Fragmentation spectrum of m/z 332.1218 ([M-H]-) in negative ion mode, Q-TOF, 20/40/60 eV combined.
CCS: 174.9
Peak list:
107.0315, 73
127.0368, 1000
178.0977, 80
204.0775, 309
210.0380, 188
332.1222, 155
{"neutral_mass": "333.1289", "precursor_ion": "C17H16F2N3O2-", "fragments": "210.0380 C10H6F2NO2-, 204.0775 C10H10N3O2-, 127.0368 C7H5F2-", "formula": "C17H17F2N3O2", "rdbe": "10", "groups": "amide, benzene ring, pyridine, aryl fluoride", "smiles": "CN(Cc1ccncc1)C(=O)CNC(=O)Cc1ccc(F)c(F)c1"}
